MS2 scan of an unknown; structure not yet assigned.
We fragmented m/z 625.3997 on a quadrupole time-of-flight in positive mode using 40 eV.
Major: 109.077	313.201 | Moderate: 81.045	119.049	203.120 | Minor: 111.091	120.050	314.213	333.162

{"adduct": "[2M+H]+", "formula": "C18H24N4O", "groups": "amide, tertiary amine, benzene ring, piperazine, pyrazole", "smiles": "N1(Cc2ccnn2CC)CCN(C(=O)c2ccc(C)cc2)CC1", "name": "1-[(1-ethyl-1H-pyrazol-5-yl)methyl]-4-(4-methylbenzoyl)piperazine"}
